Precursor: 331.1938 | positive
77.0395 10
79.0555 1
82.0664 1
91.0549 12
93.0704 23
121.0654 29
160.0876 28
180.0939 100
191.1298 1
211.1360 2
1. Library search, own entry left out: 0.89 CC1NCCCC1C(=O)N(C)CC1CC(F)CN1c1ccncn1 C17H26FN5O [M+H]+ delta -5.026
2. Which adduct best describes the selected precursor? [M+H]+
3. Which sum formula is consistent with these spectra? C18H23FN4O
4. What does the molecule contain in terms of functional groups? alcohol, tertiary amine, benzene ring, pyrrolidine, pyrimidine
5. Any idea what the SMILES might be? CN(Cc1ccc(CO)cc1)CC1CC(F)CN1c1ccncn1
6. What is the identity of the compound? {4-[({[(2S,4S)-4-fluoro-1-(pyrimidin-4-yl)pyrrolidin-2-yl]methyl}(methyl)amino)methyl]phenyl}methanol
7. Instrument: Bruker timsTOF Pro 2
8. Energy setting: 40 eV
9. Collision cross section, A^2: 171.7
